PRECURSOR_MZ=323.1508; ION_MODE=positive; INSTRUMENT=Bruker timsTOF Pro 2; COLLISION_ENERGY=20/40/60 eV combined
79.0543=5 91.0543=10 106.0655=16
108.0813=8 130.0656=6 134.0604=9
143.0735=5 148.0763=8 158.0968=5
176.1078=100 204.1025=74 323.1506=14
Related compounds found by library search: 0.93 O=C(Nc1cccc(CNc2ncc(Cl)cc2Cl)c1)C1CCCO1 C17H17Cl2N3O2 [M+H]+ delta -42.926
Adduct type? [M+H]+
Which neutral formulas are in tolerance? C18H18N4O2 (+1.7 ppm), C15H19FN4O3 (-1.8 ppm), C11H23FN6S2 (+7.9 ppm); 39 CHNOPSFCl formulas within 10 ppm
Formula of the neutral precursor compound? C18H18N4O2
2D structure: N#Cc1cccnc1NCc1cccc(NC(=O)C2CCCO2)c1
